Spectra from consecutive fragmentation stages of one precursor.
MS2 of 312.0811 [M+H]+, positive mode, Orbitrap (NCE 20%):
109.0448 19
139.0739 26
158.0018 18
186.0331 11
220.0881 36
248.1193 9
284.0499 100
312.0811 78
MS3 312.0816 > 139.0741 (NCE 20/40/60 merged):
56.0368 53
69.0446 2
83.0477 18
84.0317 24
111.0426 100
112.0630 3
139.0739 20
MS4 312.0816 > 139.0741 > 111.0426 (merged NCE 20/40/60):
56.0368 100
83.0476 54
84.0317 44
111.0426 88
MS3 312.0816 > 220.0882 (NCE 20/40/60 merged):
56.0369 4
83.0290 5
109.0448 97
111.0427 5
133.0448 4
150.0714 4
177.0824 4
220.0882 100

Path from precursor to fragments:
C13H15FN3O3S+ -(C7H6FO2S)-> C6H9N3O+ -(C2H4)-> C4H5N3O+
Q: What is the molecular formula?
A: C13H14FN3O3S
Q: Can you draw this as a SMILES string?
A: CCOc1ncc(NS(=O)(=O)Cc2ccccc2F)cn1
